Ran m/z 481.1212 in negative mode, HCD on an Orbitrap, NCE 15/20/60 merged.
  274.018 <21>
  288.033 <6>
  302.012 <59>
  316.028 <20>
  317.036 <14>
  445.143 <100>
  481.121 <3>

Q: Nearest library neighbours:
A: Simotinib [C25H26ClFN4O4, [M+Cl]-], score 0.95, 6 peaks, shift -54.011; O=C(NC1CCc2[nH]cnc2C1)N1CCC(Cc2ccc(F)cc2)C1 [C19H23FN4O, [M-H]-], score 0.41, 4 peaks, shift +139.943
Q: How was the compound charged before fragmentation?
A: [M+Cl]-
Q: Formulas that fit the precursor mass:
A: C15H32ClN4O5PS (-0.4 ppm), C22H24ClFN4O3 (-0.7 ppm), C18H22F4N6OS (+1.4 ppm), C15H21ClF2N10O2 (+2.8 ppm), C15H23FN8O5S (+4.9 ppm); 127 CHNOPSFCl formulas within 5 ppm
Q: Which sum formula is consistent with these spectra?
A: C22H24ClFN4O3
Q: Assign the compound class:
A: Organoheterocyclic compounds > Diazanaphthalenes > Benzodiazines
Q: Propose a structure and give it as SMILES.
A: COc1cc2ncnc(Nc3ccc(F)c(Cl)c3)c2cc1OCCCN1CCOCC1
Q: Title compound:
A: Gefitinib
